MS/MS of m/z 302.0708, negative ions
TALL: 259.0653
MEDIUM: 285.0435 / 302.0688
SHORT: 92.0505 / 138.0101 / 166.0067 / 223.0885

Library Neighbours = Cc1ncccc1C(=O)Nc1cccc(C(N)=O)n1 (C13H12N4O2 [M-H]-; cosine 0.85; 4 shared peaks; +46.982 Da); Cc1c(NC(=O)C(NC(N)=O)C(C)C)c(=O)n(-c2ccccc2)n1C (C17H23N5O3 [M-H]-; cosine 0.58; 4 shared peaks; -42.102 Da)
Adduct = [M-H]-
Candidate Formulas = C15H14ClN3O2 (+2.1 ppm), C12H18ClN3O2S (-9.1 ppm), C16H17NOS2 (+9.6 ppm), C10H12ClF2N7 (-9.9 ppm); 51 CHNOPSFCl formulas within 10 ppm
Formula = C15H14ClN3O2
Fragments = 285.0435 C15H10ClN2O2-, 259.0653 C14H12ClN2O-, 92.0505 C6H6N-
Smiles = NC(=O)Nc1cccc(C(=O)NCc2cccc(Cl)c2)c1
Name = 3-(carbamoylamino)-N-[(3-chlorophenyl)methyl]benzamide
Instrument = Bruker timsTOF Pro 2
Collision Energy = 20/40/60 eV combined
Ccs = 177.4
